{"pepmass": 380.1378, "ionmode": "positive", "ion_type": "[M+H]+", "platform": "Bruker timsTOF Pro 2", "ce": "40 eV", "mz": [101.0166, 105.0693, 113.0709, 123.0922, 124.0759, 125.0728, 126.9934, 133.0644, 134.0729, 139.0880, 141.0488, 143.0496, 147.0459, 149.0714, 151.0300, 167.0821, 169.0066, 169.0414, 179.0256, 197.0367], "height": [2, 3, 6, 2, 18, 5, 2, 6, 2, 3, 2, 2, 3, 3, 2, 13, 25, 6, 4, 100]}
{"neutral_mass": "379.1299", "precursor_ion": "C18H23ClN3O4+", "fragments": "197.0367 C10H10ClO2+; 169.0414 C9H10ClO+; 169.0066 C8H6ClO2+; 167.0821 C8H11N2O2+; 124.0759 C7H10NO+", "formula": "C18H22ClN3O4", "groups": "lactam; urea; benzene ring; pyrrolidine; aryl chloride", "name": "N-[(9-chloro-3,4-dihydro-2H-1,5-benzodioxepin-7-yl)methyl]-8-oxo-2,7-diazaspiro[4.4]nonane-2-carboxamide", "smiles": "O=C1CC2(CCN(C(=O)NCc3cc(Cl)c4c(c3)OCCCO4)C2)CN1"}
